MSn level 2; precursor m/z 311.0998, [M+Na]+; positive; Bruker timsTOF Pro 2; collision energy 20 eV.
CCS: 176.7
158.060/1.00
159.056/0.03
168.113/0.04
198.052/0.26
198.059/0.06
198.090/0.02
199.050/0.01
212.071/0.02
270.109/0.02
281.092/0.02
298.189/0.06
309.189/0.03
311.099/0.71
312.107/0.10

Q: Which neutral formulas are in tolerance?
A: C15H16N2O4 (-1.5 ppm), C15H19ClF2O (+4.6 ppm), C8H21FN4O2S2 (+5.5 ppm), C13H15F3N2O2 (+7.0 ppm); 36 CHNOPSFCl formulas within 10 ppm
Q: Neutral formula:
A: C15H16N2O4
Q: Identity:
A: 4-(1-methyl-1H-indole-3-carbonyl)morpholine-3-carboxylic acid
Q: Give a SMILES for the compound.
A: Cn1cc(C(=O)N2CCOCC2C(=O)O)c2ccccc21
